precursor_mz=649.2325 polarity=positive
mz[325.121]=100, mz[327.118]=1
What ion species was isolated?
[2M+H]+
Formula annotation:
C13H19F3N2O2S
What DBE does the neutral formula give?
4
MS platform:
Bruker timsTOF Pro 2
Which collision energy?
stepped 20/40/60 eV
Collision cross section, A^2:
240.2
